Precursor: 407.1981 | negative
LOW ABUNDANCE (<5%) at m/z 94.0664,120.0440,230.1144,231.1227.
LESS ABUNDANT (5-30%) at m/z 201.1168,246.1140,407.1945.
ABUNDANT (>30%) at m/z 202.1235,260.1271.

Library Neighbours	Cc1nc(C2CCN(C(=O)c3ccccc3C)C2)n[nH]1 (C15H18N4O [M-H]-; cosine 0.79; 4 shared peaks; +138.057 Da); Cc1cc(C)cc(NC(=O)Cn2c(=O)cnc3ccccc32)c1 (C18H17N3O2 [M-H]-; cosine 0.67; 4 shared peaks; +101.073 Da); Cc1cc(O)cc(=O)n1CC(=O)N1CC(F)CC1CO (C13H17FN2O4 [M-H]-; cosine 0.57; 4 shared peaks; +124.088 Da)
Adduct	[M-H]-
Formula	C24H28N2O4
Fragments	260.1271 C15H18NO3-; 246.1140 C14H16NO3-; 202.1235 C13H16NO-; 201.1168 C13H15NO-; 120.0440 C7H6NO-; 94.0664 C6H8N-
Smiles	COC(=O)C1(C)CN(C(=O)c2ccc(C(=O)NCc3cccc(C)c3)cc2)CC1C
Name	rac-methyl (3R,4R)-3,4-dimethyl-1-(4-{[(3-methylphenyl)methyl]carbamoyl}benzoyl)pyrrolidine-3-carboxylate
Instrument	Bruker timsTOF Pro 2
Collision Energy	40 eV
Ccs	219.5
